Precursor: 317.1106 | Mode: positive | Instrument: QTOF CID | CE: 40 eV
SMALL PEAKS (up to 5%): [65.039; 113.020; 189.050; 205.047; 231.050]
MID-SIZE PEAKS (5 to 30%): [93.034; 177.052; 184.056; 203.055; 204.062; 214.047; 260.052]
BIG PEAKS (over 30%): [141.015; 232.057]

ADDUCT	[M+H]+
NEUTRAL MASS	316.1023
PRECURSOR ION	C17H15F2N2O2+
FRAGMENTS	260.052 C14H8F2NO2+, 232.057 C13H8F2NO+, 141.015 C7H3F2O+
FORMULA	C17H14F2N2O2
RDBE	11
GROUPS	amide; benzene ring; aryl fluoride
SMILES	C1CC1NC(=O)c1cccc(NC(=O)c2cc(F)cc(F)c2)c1
